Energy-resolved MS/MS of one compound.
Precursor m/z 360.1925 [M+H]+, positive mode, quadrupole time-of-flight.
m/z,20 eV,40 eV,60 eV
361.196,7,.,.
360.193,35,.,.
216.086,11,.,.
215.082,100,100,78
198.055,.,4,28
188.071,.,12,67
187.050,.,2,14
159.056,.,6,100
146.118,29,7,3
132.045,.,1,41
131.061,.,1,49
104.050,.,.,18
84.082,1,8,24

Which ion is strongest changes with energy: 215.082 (C12H11N2O2+) at the low end, 159.056 (C9H7N2O+) at the high end.
1. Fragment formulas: 215.082 C12H11N2O2+; 198.055 C12H8NO2+; 187.050 C10H7N2O2+; 159.056 C9H7N2O+; 146.118 C7H16NO2+; 131.061 C8H7N2+; 84.082 C5H10N+
2. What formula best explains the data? C19H25N3O4
3. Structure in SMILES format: OCCOC1CCCN(Cc2c[nH]nc2-c2ccc3c(c2)OCCO3)C1
